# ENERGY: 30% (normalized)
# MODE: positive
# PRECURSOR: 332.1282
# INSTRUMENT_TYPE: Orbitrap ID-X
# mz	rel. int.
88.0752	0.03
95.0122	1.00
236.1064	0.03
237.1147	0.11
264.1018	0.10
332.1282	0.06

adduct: [M+H-H2O]+
neutral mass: 349.1314
formula: C21H19NO4
smiles: Cc1ccc(C(=O)C(C)Oc2cccc(NC(=O)c3ccco3)c2)cc1
